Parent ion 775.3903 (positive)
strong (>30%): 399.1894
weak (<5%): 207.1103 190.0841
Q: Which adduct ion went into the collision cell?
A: [2M+Na]+
Q: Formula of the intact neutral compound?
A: C20H28N2O5
Q: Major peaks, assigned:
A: 399.1894 C20H28N2NaO5+
Q: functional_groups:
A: carboxylic acid; amide; lactam; methoxy; benzene ring
Q: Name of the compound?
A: 3-(3-methoxyphenyl)-3-[2-(2-oxoazocan-1-yl)acetamido]butanoic acid
Q: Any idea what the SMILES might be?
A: COc1cccc(C(C)(CC(=O)O)NC(=O)CN2CCCCCCC2=O)c1
Q: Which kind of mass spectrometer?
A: Bruker timsTOF Pro 2
Q: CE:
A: 40 eV
Q: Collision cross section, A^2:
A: 274.4
